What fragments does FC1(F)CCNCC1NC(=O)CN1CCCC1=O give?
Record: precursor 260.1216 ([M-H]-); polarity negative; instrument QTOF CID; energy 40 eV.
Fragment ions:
m/z: 240.1144 220.1135 211.0895 202.1003 197.0367 193.0792 191.0838 178.0747 173.0714 172.0543 141.0676 135.0564 134.0630 123.0565 121.0421 120.0457 94.0300 93.0462 84.0452 65.0146
height: 15 11 83 6 4 4 29 4 4 7 12 45 5 34 10 5 11 16 100 5
Collision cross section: 157.6
